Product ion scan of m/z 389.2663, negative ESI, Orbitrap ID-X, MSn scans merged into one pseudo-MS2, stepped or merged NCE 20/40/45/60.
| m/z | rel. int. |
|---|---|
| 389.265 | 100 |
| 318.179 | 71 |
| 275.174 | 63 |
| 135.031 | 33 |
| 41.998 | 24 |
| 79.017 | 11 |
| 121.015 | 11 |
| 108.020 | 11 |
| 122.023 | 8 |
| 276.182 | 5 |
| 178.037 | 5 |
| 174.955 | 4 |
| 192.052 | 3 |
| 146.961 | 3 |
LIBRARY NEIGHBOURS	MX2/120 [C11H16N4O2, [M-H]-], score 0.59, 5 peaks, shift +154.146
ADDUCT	[M-H]-
FORMULA	C20H34N6O2
PRECURSOR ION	C20H33N6O2-
DIAGNOSTIC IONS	41.998 = cyanate
RDBE	7
GROUPS	tertiary amine, piperidine, imidazole, pyrimidine
SMILES	CCCC(C)Oc1nc(N)c2[nH]c(=O)n(CCCCCN3CCCCC3)c2n1
